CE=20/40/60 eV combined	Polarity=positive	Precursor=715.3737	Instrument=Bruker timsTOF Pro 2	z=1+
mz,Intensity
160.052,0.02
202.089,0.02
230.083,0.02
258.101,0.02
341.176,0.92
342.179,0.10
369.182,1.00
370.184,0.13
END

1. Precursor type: [2M+Na]+
2. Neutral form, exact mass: 346.1917
3. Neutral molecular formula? C17H23FN6O
4. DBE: 9
5. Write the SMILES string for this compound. CC(C)(C)c1nnnn1CC(=O)N1CCN(c2ccccc2F)CC1
